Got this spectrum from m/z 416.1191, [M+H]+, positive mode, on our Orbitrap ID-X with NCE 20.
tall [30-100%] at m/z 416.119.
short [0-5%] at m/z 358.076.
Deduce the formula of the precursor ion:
C21H23ClN3O2S+
Based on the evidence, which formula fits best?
C21H22ClN3O2S
Best-matching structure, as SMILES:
O=C(CSc1nnc(CCc2ccccc2)n1CCOC)c1ccc(Cl)cc1
